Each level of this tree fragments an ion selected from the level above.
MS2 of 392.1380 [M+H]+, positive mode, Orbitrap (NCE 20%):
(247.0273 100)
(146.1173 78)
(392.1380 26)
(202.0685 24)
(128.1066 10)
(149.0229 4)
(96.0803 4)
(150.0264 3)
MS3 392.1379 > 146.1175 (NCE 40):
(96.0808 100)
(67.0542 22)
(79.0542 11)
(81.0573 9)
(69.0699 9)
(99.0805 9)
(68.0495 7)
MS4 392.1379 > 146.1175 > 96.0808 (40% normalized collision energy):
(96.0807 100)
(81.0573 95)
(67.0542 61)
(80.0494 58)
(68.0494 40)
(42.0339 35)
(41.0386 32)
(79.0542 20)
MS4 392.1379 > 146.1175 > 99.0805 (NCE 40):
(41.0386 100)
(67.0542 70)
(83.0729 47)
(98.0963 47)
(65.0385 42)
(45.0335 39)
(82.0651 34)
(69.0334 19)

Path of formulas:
C19H23ClN3O4+ -(C12H7ClN2O2)-> C7H16NO2+ -(CH6O2)-> C6H10N+
C19H23ClN3O4+ -(C12H7ClN2O2)-> C7H16NO2+ -(CH5NO)-> C6H11O+
Neutral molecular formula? C19H22ClN3O4. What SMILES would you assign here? COCC1(O)CCN(C(=O)Nc2ccnc(Oc3ccccc3Cl)c2)CC1.
